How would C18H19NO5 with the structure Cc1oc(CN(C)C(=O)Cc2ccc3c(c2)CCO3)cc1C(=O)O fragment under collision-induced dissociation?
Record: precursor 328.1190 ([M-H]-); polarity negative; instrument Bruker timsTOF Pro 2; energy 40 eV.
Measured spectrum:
{93.0347;0.023 109.0534;0.021 122.0606;0.029 124.0762;1.000 159.0446;0.067 215.0592;0.140 229.0743;0.022 230.0830;0.396}
